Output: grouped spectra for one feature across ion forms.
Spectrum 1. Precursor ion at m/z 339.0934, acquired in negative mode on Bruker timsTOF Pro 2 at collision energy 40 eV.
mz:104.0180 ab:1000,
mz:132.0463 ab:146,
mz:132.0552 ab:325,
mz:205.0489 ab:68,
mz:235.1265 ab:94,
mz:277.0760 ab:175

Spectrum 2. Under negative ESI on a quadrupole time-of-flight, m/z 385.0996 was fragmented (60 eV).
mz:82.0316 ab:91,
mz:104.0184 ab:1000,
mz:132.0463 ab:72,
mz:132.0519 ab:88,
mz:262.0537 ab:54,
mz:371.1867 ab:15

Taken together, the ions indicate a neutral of 340.1007 from 339.0934 as [M-H]-, 340.1014 from 385.0996 as [M+HCOO]-.
{"formula": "C16H21ClN2O2S", "fragments": "from the [M-H]- precursor, 277.0760 C14H14ClN2O2-; 104.0180 C3H6NOS-", "smiles": "S1CCC(O)(CNC(=O)NCC2(c3ccc(Cl)cc3)CC2)C1", "name": "3-{[1-(4-chlorophenyl)cyclopropyl]methyl}-1-[(3-hydroxythiolan-3-yl)methyl]urea"}
